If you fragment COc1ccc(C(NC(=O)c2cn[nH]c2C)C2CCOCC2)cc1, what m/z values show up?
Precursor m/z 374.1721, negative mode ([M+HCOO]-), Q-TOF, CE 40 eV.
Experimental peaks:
strong (>30%): 81.045 [C4H5N2-] 328.170
medium (5-30%): 120.045 [C7H6NO-] 243.100 329.169
weak (<5%): 228.075
CCS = 276.3
